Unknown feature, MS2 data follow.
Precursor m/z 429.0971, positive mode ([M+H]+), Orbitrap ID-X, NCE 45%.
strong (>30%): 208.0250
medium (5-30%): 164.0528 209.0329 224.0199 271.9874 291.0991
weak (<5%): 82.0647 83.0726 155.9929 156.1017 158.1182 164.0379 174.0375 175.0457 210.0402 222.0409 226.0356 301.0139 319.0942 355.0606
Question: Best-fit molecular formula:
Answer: C18H24N2O4S3
Question: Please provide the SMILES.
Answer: CCOC(=O)C1CCCN(S(=O)(=O)c2cc(-c3nc(C)c(C)s3)sc2C)C1
Question: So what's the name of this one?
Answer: ETHYL 1-{[5-(4,5-DIMETHYL-1,3-THIAZOL-2-YL)-2-METHYLTHIOPHEN-3-YL]SULFONYL}PIPERIDINE-3-CARBOXYLATE
